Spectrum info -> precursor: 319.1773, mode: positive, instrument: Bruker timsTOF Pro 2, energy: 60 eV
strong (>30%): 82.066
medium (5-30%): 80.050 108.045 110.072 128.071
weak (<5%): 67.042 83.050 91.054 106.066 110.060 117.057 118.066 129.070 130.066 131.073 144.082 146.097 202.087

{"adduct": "[M+H]+", "candidate_formulas": "C16H22N4O3 (+2.6 ppm), C15H27ClN2O3 (-3.1 ppm), C13H26ClF3N2O (+4.6 ppm), C11H23ClN8O (+5.3 ppm), C10H23N8O2P (+5.9 ppm); 23 CHNOPSFCl formulas within 10 ppm", "formula": "C16H22N4O3", "groups": "carboxylic acid, amide", "smiles": "O=C(CC1CC1)NC1CC(C(=O)O)CC1n1cc(C2CC2)nn1", "name": "(3S,4R)-3-(4-cyclopropyl-1H-1,2,3-triazol-1-yl)-4-(2-cyclopropylacetamido)cyclopentane-1-carboxylic acid"}
